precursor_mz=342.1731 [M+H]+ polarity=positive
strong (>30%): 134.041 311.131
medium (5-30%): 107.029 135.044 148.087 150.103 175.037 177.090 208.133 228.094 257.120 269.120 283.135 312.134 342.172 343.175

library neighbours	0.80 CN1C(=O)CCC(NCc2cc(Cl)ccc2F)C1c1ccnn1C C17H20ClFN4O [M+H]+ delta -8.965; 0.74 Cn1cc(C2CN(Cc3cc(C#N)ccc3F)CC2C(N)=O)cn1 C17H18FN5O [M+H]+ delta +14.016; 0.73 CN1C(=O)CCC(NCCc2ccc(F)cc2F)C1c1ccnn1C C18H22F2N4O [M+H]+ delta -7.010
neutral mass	341.1652
candidate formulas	C10H22ClF2N9 (+1.0 ppm), C18H20FN5O (+1.9 ppm), C14H29Cl2N3O2 (+6.3 ppm), C13H26F2N3O3P (-6.3 ppm); 37 CHNOPSFCl formulas within 10 ppm
formula	C18H20FN5O
fragments	311.131 C17H16FN4O+, 283.135 C16H16FN4+, 269.120 C15H14FN4+, 134.041 C8H5FN+, 107.029 C7H4F+
rdbe	11
smiles	CN1C(=O)CCC(NCc2ccc(C#N)cc2F)C1c1ccnn1C
instrument	Bruker timsTOF Pro 2
collision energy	20/40/60 eV combined
ccs	185.2
